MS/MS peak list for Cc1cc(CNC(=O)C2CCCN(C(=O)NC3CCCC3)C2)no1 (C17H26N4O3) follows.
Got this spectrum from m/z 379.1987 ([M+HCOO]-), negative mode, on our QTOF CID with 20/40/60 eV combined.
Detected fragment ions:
tall [> 30 %]: [82.0299, 222.1248, 333.1939]
